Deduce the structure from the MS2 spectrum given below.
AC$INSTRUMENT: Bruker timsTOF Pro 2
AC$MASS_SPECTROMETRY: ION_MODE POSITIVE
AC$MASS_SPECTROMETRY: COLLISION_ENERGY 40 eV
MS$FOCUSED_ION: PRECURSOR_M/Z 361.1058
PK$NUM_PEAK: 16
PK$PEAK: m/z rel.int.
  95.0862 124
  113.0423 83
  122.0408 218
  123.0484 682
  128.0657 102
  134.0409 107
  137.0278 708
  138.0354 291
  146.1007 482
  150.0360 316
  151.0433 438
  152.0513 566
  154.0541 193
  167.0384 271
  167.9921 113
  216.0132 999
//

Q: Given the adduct [M+H]+, what is the neutral mass? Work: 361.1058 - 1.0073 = 360.0985 Da.
My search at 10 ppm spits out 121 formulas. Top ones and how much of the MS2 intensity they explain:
C15H19ClF2N4S -0.5 ppm, 100%
C12H22F2N2O4S2 -1.1 ppm, 95%
C13H15F3N6OS +1.4 ppm, 100%
C14H20N2O7S -1.7 ppm, 95%
C15H21FN2O3S2 +2.1 ppm, 100%
Tied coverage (C15H21FN2O3S2 / C15H19ClF2N4S). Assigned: C15H21FN2O3S2 | +2.1 ppm | RDBE 6
Going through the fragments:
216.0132 C8H7FNO3S+, loss of C7H15NS
152.0513 C8H7FNO+, loss of C7H15NO2S2
150.0360 C8H5FNO+, loss of C7H17NO2S2
146.1007 C7H16NS+, loss of C8H6FNO3S
138.0354 C7H5FNO+, loss of C8H17NO2S2
Portions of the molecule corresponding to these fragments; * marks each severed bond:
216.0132 *C(=O)c1cc(F)ccc1NS(C)(=O)=O
146.1007 *N1CCSC(C(C)C)C1
138.0354 *Nc1ccc(F)cc1C(*)=O
The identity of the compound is CC(C)C1CN(C(=O)c2cc(F)ccc2NS(C)(=O)=O)CCS1, formula C15H21FN2O3S2.
